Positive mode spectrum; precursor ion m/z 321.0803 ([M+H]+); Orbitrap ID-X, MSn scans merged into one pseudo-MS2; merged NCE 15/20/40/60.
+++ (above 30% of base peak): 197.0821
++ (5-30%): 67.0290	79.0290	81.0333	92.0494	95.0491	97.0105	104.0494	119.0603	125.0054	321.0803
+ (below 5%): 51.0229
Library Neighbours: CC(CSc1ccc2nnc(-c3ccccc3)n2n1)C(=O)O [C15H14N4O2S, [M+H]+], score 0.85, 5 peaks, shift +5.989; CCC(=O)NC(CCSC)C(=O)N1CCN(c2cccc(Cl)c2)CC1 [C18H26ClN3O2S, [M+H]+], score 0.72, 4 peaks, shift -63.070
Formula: C17H12N4OS
Precursor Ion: C17H13N4OS+
Groups: phenol, benzene ring
Smiles: Oc1ccc(Sc2ccc3nnc(-c4ccccc4)n3n2)cc1
